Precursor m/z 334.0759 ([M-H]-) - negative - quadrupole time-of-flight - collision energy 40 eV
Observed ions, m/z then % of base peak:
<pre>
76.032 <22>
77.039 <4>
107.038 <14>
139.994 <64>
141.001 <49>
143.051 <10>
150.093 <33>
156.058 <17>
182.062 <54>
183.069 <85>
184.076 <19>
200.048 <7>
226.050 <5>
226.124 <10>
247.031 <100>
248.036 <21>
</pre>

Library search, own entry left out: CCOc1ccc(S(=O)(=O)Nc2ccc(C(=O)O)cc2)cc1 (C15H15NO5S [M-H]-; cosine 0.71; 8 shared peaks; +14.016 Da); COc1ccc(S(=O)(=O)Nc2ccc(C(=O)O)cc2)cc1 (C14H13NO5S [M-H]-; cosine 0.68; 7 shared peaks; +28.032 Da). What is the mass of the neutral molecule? 335.0827. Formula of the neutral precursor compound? C16H17NO5S. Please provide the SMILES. N(c1cccc(OCCC)c1)S(=O)(=O)c1ccc(C(=O)O)cc1.
